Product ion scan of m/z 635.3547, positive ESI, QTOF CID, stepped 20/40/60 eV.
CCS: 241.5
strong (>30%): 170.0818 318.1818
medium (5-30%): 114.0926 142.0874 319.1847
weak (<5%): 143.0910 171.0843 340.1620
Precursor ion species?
[2M+H]+
Which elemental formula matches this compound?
C17H23N3O3
Assign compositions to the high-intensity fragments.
318.1818 C17H24N3O3+; 170.0818 C8H12NO3+; 142.0874 C7H12NO2+
What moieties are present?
amide; lactam; alcohol; pyridine
2D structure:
O=C1C(O)CCCCN1CC(=O)N(Cc1ccncc1)C1CC1
